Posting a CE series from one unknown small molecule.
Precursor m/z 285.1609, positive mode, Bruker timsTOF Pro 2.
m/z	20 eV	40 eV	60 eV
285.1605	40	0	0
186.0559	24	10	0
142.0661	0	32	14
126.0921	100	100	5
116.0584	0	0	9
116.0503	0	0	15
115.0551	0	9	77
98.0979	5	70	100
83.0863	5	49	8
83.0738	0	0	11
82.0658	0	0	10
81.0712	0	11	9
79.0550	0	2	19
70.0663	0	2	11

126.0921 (C7H12NO+) dominates at low energy and 98.0979 (C6H12N+) at high energy.
adduct	[M+H]+
formula	C17H20N2O2
smiles	Cc1ccc2cccc(OC(=O)N3CCCCCC3)c2n1
